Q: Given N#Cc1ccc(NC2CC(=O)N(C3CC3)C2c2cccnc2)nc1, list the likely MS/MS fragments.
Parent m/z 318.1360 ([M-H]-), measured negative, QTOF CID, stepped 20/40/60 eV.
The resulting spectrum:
peak              m/z               RelativeIntensity Annotation
-----------------------------------------------------------------------
1                 91.0311           18                C5H3N2-
2                 118.0417          100               C6H4N3-
3                 142.0412          4                 C8H4N3-
4                 170.0364          17                C9H4N3O-
5                 318.1371          81                C18H16N5O-
